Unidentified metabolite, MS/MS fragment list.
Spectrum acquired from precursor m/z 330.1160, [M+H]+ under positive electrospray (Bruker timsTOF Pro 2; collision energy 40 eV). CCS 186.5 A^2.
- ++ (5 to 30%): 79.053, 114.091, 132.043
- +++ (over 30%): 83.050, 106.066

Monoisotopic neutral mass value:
329.1086
Report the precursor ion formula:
C18H20NO3S+
Major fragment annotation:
132.043 C8H6NO+, 106.066 C7H8N+, 83.050 C5H7O+, 79.053 C6H7+
If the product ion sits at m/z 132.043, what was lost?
C10H14O2S
Neutral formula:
C18H19NO3S
RDB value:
10
Groups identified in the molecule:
amide, benzene ring
Compound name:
N-{2-[(benzenesulfonyl)methyl]phenyl}-2-methylcyclopropane-1-carboxamide
Any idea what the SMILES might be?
CC1CC1C(=O)Nc1ccccc1CS(=O)(=O)c1ccccc1
